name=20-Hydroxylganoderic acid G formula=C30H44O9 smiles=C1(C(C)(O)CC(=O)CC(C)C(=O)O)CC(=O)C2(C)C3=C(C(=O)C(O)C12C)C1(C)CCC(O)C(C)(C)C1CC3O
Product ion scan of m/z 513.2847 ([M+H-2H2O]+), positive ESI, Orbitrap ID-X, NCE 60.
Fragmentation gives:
- 69.033:100
- 121.101:56
- 189.091:47
- 217.086:42
